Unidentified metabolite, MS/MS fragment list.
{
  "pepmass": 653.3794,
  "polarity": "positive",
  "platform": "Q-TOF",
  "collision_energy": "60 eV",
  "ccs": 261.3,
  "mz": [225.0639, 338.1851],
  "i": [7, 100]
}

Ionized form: [2M+Na]+
Molecular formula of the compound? C18H25N3O2
Report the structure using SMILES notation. CCCC1(CNC(=O)NCC2CC(=O)Nc3ccccc32)CC1
What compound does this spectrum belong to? 1-[(2-oxo-1,2,3,4-tetrahydroquinolin-4-yl)methyl]-3-[(1-propylcyclopropyl)methyl]urea
